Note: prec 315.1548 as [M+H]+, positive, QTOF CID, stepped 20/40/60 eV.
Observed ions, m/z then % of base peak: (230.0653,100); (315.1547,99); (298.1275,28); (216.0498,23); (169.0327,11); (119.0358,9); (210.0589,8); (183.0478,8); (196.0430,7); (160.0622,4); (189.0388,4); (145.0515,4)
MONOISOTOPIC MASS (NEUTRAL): 314.1467. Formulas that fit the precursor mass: C10H19ClN10 (-2.4 ppm), C13H17F3N6 (+2.7 ppm), C12H27O7P (-6.1 ppm), C10H18N8O4 (+7.7 ppm), C9H24Cl2N8 (-8.2 ppm); 38 CHNOPSFCl formulas within 10 ppm. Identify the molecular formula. C13H17F3N6. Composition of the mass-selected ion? C13H18F3N6+. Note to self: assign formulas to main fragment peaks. 298.1275 C13H15F3N5+; 230.0653 C8H7F3N5+; 216.0498 C7H5F3N5+; 169.0327 C6H3F2N4+; 119.0358 C5H3N4+. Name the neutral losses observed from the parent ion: H3N (ammonia) to 298.1275. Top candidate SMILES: CC1CCN(c2nc(C(F)(F)F)nc3[nH]cnc23)CC1CN.
